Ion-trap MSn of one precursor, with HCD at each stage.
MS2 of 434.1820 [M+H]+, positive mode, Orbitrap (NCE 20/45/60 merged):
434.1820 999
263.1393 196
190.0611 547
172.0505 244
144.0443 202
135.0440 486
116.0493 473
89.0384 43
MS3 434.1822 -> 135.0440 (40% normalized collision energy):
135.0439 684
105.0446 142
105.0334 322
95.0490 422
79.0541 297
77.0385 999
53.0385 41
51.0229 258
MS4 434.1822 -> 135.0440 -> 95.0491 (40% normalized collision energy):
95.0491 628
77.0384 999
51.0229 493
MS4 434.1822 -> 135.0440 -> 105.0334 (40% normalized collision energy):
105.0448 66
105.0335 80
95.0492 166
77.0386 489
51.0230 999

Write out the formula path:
C23H24N5O4+ -(C15H17N5O2)-> C8H7O2+ -(C2O)-> C6H7O+
C23H24N5O4+ -(C15H17N5O2)-> C8H7O2+ -(CH2O)-> C7H5O+
1. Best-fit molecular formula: C23H23N5O4
2. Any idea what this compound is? N-[(2H-1,3-BENZODIOXOL-5-YL)METHYL]-1-[5-(PYRIDIN-4-YL)-1H-PYRAZOLE-3-CARBONYL]PIPERIDINE-3-CARBOXAMIDE
3. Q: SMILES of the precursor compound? O=C(NCc1ccc2c(c1)OCO2)C1CCCN(C(=O)c2cc(-c3ccncc3)n[nH]2)C1
